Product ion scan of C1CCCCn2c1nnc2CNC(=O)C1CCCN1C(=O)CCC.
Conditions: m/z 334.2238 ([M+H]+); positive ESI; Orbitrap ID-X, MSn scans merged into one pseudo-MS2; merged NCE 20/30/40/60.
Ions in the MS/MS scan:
* 55.0542 / 14 <C4H7+>
* 70.0650 / 20 <C4H8N+>
* 83.0477 / 31 <C3H5N3+>
* 96.0555 / 26 <C4H6N3+>
* 96.0807 / 17 <C6H10N+>
* 138.1025 / 100 <C7H12N3+>
* 150.1025 / 86 <C8H12N3+>
* 167.1290 / 94 <C8H15N4+>
